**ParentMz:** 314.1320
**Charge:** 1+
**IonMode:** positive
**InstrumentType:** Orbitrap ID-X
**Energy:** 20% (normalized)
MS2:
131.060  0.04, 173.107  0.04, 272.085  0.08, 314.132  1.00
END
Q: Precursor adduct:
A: [M+H]+
Q: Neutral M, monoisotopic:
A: 313.1249
Q: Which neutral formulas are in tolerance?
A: C17H19N3OS (-0.5 ppm), C15H21FNO3P (+1.3 ppm), C14H17F2N3O3 (+3.0 ppm); 16 CHNOPSFCl formulas within 5 ppm
Q: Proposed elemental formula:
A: C17H19N3OS
Q: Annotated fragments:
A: 272.085 C14H14N3OS+, 173.107 C11H13N2+, 131.060 C8H7N2+
Q: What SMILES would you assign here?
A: CC(C)n1cnc2cc(CNC(=O)Cc3ccsc3)ccc21
Q: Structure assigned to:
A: N-{[1-(PROPAN-2-YL)-1H-1,3-BENZODIAZOL-5-YL]METHYL}-2-(THIOPHEN-3-YL)ACETAMIDE
